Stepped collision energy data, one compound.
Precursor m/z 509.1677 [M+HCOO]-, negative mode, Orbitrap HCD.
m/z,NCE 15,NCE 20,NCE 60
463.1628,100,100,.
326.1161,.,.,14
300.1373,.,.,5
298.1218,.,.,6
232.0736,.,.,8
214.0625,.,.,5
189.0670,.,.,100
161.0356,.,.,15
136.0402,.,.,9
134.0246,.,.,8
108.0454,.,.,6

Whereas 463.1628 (C24H23N4O6-) is the most intense fragment under gentle conditions, 189.0670 (C10H9N2O2-) prevails under harsh ones.
1. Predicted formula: C24H24N4O6
2. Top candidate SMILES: O=c1c2ccc(C(=O)N3CCC(C(=O)Nc4ccc5c(c4)OCO5)CC3)cc2[nH]c(=O)n1CC
